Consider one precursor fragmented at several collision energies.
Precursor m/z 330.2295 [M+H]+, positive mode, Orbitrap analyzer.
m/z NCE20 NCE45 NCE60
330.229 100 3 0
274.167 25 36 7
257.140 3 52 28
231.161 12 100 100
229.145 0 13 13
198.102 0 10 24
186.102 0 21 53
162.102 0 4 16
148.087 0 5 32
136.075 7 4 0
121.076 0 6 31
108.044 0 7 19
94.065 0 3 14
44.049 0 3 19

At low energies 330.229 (C18H28N5O+) dominates the spectrum; 231.161 (C13H19N4+) does so at high energies.
Empirical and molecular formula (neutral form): C18H27N5O. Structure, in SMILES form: CC(C)(C)NC(=O)N1CC2CN(c3ccc(C4CC4)nn3)CC2C1.
